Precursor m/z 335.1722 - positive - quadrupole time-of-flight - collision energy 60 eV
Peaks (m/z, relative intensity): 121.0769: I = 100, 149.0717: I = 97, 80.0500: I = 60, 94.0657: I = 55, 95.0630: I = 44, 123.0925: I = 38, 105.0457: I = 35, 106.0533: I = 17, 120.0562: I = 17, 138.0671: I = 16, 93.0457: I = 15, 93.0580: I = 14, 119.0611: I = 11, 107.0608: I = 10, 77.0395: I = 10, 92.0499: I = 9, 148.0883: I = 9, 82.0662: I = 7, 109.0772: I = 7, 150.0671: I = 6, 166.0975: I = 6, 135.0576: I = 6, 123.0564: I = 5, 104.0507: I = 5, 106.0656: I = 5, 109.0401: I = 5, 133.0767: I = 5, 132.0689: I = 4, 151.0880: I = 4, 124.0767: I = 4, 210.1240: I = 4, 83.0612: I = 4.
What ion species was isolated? [M+H]+
Which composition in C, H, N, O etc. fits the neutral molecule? C16H22N4O4
In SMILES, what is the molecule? COCc1nocc1CNC(=O)c1c2c(nn1C)C(C)OC(C)C2
